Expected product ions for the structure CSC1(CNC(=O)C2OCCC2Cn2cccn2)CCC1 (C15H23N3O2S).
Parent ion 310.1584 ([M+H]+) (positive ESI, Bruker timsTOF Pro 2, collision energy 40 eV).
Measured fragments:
65.0396:112[C5H5+] 67.0554:999[C5H7+] 81.0709:28 83.0501:971[C5H7O+] 115.0581:488[C6H11S+] 128.0713:413[C6H10NO2+] 151.0870:104[C8H11N2O+] 174.0580:21[C7H12NO2S+] 194.1178:52[C11H16NO2+]
Collision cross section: 169.8
